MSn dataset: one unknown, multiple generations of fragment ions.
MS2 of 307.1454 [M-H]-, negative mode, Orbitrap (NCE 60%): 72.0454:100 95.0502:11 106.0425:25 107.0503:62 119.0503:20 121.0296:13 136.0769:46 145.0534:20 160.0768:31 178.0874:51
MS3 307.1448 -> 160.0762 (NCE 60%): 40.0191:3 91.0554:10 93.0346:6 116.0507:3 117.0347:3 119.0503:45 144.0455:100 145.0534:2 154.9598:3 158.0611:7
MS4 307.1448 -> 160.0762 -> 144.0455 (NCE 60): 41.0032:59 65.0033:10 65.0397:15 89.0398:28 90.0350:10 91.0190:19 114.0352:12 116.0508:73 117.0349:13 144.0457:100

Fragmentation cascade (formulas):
C19H19N2O2- -(C9H9NO)-> C10H10NO- -(CH4)-> C9H6NO-
{"formula": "C19H20N2O2", "smiles": "CN(Cc1cccc(O)c1)C(=O)CCc1c[nH]c2ccccc12"}
